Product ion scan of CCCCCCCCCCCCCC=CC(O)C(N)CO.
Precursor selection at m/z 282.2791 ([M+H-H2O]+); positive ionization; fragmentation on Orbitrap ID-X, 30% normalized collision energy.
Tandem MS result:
strong (>30%): 56.0491 [C3H6N+] 252.2682 [C17H34N+] 264.2683 [C18H34N+] 282.2790 [C18H36NO+]
medium (5-30%): 55.0539 [C4H7+] 57.0695 [C4H9+] 60.0440 [C2H6NO+] 67.0538 [C5H7+] 69.0694 [C5H9+] 71.0851 [C5H11+] 79.0537 [C6H7+] 81.0693 [C6H9+] 82.0646 [C5H8N+] 83.0850 [C6H11+] 93.0694 [C7H9+] 95.0849 [C7H11+] 97.1005 [C7H13+] 109.1004 [C8H13+] 121.1005 [C9H13+]
